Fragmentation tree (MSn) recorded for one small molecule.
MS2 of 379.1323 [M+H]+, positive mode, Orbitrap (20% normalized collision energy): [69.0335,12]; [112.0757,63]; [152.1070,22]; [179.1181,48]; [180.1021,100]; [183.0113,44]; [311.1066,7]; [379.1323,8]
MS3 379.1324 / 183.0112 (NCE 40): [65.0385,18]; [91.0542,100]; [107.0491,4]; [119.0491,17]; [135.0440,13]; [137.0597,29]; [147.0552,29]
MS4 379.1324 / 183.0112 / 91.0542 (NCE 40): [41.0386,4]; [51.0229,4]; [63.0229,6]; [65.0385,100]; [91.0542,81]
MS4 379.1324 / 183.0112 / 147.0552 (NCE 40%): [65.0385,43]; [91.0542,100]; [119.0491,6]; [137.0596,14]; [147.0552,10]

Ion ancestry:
C18H23N2O5S+, minus C10H16N2O2 gives C8H7O3S+, minus CO3S gives C7H7+
Formula	C18H22N2O5S
Smiles	O=C(NS(=O)(=O)c1ccc2c(c1)CCO2)C1CCN(C(=O)C2CC2)CC1
